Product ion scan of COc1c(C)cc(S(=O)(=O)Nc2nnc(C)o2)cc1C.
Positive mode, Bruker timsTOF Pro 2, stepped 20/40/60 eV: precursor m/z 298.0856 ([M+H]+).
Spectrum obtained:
77.0390	37 = C6H5+
79.0547	34
91.0548	28 = C7H7+
103.0547	24 = C8H7+
105.0703	91 = C8H9+
107.0860	5 = C8H11+
115.0545	6 = C9H7+
135.0810	45 = C9H11O+
151.0757	17
163.0871	23
199.0428	100 = C9H11O3S+
298.0864	15 = C12H16N3O4S+
